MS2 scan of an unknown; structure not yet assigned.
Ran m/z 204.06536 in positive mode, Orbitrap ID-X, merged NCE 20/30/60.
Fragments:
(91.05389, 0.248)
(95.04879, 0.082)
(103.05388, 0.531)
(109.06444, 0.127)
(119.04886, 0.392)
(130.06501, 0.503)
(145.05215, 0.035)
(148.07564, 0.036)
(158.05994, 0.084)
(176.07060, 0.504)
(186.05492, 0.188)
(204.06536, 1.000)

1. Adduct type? [M+H]+
2. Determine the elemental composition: C11H9NO3
3. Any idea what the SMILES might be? Cc1ccc(-c2ocnc2C(=O)O)cc1
